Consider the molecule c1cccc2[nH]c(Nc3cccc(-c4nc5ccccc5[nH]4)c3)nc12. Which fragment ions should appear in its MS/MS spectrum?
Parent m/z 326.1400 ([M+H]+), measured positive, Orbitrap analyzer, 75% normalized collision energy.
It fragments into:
Tall, over 30%: 65.0382, 92.0490, 93.0569, 193.0757, 194.0835, 207.0789, 208.0867, 234.0899
